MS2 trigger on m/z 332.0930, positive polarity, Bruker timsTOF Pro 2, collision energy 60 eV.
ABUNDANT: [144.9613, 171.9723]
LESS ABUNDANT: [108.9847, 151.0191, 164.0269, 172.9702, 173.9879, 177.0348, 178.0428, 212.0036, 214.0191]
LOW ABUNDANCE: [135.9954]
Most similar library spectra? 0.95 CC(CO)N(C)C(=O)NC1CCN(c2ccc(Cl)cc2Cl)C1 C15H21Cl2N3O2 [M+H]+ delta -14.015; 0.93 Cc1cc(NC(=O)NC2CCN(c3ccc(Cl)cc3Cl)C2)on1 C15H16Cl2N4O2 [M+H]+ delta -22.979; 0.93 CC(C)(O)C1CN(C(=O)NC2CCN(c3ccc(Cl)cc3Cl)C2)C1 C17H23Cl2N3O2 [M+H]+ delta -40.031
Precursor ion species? [M+H]+
Molecular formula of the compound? C14H19Cl2N3O2
Groups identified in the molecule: alcohol, aniline nitrogen, urea, benzene ring, pyrrolidine, aryl chloride
Deduced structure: CC(O)CNC(=O)NC1CCN(c2ccc(Cl)cc2Cl)C1
